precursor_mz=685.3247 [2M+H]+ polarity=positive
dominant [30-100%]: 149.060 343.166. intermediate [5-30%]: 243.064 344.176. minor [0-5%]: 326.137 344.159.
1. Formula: C19H22N2O4
2. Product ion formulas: 343.166 C19H23N2O4+, 326.137 C19H20NO4+, 149.060 C9H9O2+
3. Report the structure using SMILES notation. O=C(c1ccoc1)N1CCC(NCc2cccc3c2OCCO3)CC1
4. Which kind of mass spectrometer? Bruker timsTOF Pro 2
5. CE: 40 eV
6. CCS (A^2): 260.6
